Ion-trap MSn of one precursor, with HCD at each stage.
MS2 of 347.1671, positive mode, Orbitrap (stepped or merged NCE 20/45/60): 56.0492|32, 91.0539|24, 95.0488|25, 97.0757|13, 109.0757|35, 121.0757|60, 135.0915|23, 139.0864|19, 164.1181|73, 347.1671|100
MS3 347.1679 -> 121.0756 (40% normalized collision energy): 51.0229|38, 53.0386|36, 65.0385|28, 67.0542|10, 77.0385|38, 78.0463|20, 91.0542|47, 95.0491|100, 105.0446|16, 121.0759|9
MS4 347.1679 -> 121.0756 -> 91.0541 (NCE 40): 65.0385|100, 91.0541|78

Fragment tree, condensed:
C18H21F2N4O+ -(C11H12F2N2O)-> C7H9N2+ -(H2N2)-> C7H7+
Q: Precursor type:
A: [M+H]+
Q: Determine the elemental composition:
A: C18H20F2N4O
Q: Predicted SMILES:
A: O=C(NC(c1ccccc1)C(F)F)N1CCn2nc(C3CC3)cc2C1
